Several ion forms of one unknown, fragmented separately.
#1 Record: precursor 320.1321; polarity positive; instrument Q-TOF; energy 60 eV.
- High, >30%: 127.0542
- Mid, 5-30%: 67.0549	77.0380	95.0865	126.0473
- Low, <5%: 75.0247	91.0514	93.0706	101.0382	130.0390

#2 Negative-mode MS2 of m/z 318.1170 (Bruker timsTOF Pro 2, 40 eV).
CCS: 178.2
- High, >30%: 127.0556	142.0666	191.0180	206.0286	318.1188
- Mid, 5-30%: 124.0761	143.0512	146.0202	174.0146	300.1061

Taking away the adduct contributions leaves 319.1248 from 320.1321 as [M+H]+, 319.1243 from 318.1170 as [M-H]-.
- Predicted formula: C17H21NO3S
- Interpreted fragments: from the [M+H]+ precursor, 127.0542 C10H7+, 126.0473 C10H6+, 95.0865 C7H11+, 77.0380 C6H5+, 67.0549 C5H7+
- Connectivity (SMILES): c1ccc2cc(S(=O)(=O)NCC3CCCC(O)C3)ccc2c1
